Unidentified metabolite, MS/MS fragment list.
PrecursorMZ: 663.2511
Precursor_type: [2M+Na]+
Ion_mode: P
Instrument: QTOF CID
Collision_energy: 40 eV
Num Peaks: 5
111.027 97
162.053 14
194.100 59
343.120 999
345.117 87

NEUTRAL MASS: 320.1307
PRECURSOR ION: C30H40N8NaO4S2+
FRAGMENTS: 194.100 C11H16NS+; 111.027 C6H7S+
FORMULA: C15H20N4O2S
GROUPS: ester; methoxy; tertiary amine; piperidine; thiophene
SMILES: COC(=O)c1cn(C2CCN(Cc3ccc(C)s3)CC2)nn1
NAME: methyl 1-{1-[(5-methylthiophen-2-yl)methyl]piperidin-4-yl}-1H-1,2,3-triazole-4-carboxylate
